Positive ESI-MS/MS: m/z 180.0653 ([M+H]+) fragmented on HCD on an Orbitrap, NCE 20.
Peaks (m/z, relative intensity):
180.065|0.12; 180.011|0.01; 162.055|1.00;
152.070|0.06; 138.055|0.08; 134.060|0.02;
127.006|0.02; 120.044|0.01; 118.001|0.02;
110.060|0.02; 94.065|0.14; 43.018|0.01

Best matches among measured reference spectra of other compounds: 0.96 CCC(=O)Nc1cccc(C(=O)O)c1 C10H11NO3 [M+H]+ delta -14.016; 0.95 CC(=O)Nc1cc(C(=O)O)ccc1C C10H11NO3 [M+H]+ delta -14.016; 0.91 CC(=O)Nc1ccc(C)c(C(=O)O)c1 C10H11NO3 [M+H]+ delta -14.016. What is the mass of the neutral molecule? 179.0582. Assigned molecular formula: C9H9NO3. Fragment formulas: 162.055 C9H8NO2+; 152.070 C8H10NO2+; 138.055 C7H8NO2+; 94.065 C6H8N+. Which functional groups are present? carboxylic acid; amide; benzene ring. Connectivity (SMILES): CC(=O)Nc1cccc(C(=O)O)c1. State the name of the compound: 3-Acetamidobenzoic acid.
